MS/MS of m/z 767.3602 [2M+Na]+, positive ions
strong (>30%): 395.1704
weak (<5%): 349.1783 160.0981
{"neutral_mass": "372.1849", "formula": "C21H25FN2O3", "smiles": "COc1ccc(C(=O)N2CCC(NCc3cccc(F)c3)CC2)c(OC)c1", "instrument": "Bruker timsTOF Pro 2", "collision_energy": "20 eV", "ccs": "288.6"}
